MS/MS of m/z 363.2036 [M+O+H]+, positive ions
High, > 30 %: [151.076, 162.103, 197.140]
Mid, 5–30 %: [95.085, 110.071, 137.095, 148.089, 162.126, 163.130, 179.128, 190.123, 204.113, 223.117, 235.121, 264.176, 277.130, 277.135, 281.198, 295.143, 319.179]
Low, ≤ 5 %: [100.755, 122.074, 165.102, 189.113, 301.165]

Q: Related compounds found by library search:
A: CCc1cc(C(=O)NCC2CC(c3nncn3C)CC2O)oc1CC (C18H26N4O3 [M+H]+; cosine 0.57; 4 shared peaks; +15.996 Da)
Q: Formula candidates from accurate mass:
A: C11H26N10OS (+0.7 ppm), C17H31ClN2O3 (-2.6 ppm), C18H26N4O3 (+2.7 ppm), C23H26N2O (-9.0 ppm); 27 CHNOPSFCl formulas within 10 ppm
Q: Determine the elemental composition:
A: C18H26N4O3
Q: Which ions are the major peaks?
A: 197.140 C9H17N4O+, 190.123 C12H16NO+, 162.103 C9H12N3+, 151.076 C9H11O2+, 148.089 C8H10N3+
Q: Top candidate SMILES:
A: Cc1oc(C(C)C)cc1C(=O)NCC1CC(c2nncn2C)CC1O
Q: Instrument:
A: Bruker timsTOF Pro 2
Q: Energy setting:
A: 40 eV
Q: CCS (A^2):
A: 150.6
